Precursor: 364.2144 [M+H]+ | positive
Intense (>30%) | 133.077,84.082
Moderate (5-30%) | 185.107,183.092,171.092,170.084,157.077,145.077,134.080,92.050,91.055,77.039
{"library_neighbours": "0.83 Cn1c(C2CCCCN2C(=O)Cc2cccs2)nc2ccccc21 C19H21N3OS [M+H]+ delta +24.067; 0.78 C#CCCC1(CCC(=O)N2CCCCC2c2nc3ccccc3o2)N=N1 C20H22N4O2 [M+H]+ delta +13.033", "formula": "C21H25N5O", "diagnostic_ions": "84.082 = tetrahydropyridinium (piperidine type), 77.039 = phenyl", "smiles": "C#CCCC1(CCC(=O)N2CCCCC2c2nc3ccccc3n2C)N=N1", "instrument": "Bruker timsTOF Pro 2", "collision_energy": "60 eV", "ccs": "183.7"}
